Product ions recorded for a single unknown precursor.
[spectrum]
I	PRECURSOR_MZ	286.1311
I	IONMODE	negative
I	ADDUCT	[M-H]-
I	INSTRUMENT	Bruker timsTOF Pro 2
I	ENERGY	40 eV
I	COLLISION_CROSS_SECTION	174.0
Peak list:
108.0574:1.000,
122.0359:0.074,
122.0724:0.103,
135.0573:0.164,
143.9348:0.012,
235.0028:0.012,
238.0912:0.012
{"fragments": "135.0573 C7H7N2O-, 122.0724 C6H8N3-, 108.0574 C5H6N3-", "formula": "C14H17N5O2", "rdbe": "9", "groups": "amide, pyridine", "smiles": "Cc1cnccc1C(=O)NCC1CCOC1c1ncn[nH]1", "name": "3-methyl-N-{[(2S,3S)-2-(1H-1,2,4-triazol-5-yl)oxolan-3-yl]methyl}pyridine-4-carboxamide"}
